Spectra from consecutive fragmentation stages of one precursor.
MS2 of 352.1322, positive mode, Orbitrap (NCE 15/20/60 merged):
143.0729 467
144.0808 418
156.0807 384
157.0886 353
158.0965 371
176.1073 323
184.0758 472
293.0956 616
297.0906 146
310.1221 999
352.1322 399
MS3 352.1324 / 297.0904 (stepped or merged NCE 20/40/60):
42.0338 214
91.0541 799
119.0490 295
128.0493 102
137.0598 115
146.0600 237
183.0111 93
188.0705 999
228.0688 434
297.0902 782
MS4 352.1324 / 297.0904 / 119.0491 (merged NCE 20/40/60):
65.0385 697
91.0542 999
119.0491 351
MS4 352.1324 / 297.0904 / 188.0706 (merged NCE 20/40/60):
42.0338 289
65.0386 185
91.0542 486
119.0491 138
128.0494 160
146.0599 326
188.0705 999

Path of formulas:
C16H22N3O4S+, minus C3H5N gives C13H17N2O4S+
Identify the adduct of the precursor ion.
[M+H]+
MolecularFormula:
C16H21N3O4S
Identify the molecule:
N-{3-ETHYL-4-[3-(ETHYLSULFAMOYL)-4-METHYLPHENYL]-1,2-OXAZOL-5-YL}ACETAMIDE
Inferred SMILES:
CCNS(=O)(=O)c1cc(-c2c(CC)noc2NC(C)=O)ccc1C
